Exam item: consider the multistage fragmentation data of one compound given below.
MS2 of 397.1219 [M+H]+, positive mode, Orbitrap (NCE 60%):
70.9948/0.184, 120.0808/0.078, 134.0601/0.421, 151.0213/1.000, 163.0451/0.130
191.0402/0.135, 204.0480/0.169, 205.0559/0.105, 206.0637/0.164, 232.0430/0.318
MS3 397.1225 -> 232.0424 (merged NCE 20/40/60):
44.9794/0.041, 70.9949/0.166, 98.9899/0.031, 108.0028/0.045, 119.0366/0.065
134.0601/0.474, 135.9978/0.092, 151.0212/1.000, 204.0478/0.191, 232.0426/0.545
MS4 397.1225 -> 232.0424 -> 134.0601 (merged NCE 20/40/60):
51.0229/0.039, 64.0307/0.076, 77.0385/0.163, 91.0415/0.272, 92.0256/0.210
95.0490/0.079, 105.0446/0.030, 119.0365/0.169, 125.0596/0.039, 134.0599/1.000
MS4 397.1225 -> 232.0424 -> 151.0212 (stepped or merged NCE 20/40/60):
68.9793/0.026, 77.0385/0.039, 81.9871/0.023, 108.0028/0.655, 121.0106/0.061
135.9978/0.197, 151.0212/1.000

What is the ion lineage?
C21H21N2O4S+ -(C9H11NO2)-> C12H10NO2S+ -(C4H2OS)-> C8H8NO+
What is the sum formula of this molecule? C21H20N2O4S
What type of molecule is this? Amino acids, peptides, and analogues
Predicted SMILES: COc1cccc(-c2nc(C)c(C(=O)NC(Cc3ccccc3)C(=O)O)s2)c1
Name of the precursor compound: EiM08-12838
